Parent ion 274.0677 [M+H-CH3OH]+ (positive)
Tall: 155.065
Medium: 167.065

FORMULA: C11H19N3O3S2
FRAGMENTS: 167.065 C8H11N2S+; 155.065 C7H11N2S+
SMILES: COCCS(=O)(=O)N1CCc2nc(N(C)C)sc2C1
INSTRUMENT: Bruker timsTOF Pro 2
COLLISION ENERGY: 40 eV
CCS: 157.9
